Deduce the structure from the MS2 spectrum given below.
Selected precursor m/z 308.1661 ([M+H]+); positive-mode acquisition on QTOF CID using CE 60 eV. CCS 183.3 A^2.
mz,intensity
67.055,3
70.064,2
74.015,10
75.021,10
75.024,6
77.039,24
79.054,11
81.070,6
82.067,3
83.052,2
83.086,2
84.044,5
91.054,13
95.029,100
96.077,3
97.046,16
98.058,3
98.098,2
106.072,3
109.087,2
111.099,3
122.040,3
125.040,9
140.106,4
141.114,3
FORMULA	C17H22FNO3
SMILES	O=C(COc1cccc(F)c1)N1CC(CC2CCOCC2)C1
